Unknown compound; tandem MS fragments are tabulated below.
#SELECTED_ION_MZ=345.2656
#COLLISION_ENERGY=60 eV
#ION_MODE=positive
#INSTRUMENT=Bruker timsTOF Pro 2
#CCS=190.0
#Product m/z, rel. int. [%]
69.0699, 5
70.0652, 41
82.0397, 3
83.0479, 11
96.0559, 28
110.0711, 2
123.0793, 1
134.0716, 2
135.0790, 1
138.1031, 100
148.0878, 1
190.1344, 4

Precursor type [M+H]+; M(neutral) = 345.2656 - 1.0073 = 344.2583 Da.
How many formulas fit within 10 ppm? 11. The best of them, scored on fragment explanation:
C17H33FN4O2 -1.3 ppm, 96%
C20H32N4O +2.1 ppm, 100%
C18H37N2O2P -2.7 ppm, 99%
C19H37ClN2O -3.2 ppm, 99%
C13H29FN10 +6.5 ppm, 96%
C20H32N4O accounts for the largest share of fragment intensity and is selected (+2.1 ppm, RDBE 7).
How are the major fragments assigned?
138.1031 C7H12N3+, loss of C13H21NO
96.0559 C4H6N3+, loss of C16H27NO
83.0479 C5H7O+, loss of C15H26N4
70.0652 C4H8N+, loss of C16H25N3O; pyrrolinium (proline/pyrrolidine immonium)
69.0699 C5H9+, loss of C15H24N4O
Annotated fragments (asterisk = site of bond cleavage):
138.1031 *c1nnc2n1CCCCC2
70.0652 *C1CCCN1*
Correct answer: O=C(CC1CCCCCC1)N1CCCC1c1nnc2n1CCCCC2 with formula C20H32N4O
